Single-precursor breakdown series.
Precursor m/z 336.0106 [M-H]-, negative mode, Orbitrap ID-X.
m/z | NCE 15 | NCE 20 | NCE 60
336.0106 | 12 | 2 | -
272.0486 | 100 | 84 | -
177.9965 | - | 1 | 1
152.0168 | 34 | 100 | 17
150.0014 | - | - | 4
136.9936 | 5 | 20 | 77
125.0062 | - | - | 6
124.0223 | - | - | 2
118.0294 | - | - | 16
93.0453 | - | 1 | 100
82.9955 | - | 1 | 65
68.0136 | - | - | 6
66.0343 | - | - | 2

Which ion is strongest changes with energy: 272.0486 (C13H10N3O2S-) at the low end, 93.0453 (C5H5N2-) at the high end.
Note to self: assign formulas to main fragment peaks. 272.0486 C13H10N3O2S-; 152.0168 C7H6NOS-; 136.9936 C6H3NOS-; 93.0453 C5H5N2-; 82.9955 C4H3S-
What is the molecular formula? C13H11N3O4S2
Chemical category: Organic acids and derivatives > Carboxylic acids and derivatives > Amino acids, peptides, and analogues
Name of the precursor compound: tenoxicam
Candidate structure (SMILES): CN1C(C(=O)Nc2ccccn2)=C(O)c2sccc2S1(=O)=O
